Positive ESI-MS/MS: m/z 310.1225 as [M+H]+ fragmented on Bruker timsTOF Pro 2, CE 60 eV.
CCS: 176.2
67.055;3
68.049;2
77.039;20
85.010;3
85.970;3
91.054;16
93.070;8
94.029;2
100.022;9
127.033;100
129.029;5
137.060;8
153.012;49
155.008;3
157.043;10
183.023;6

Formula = C14H19N3O3S
Fragments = 153.012 C6H5N2OS+; 127.033 C5H7N2S+; 77.039 C6H5+
Smiles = O=C(Nc1nc2c(s1)COCC2)NC1CC(CO)C2CC12
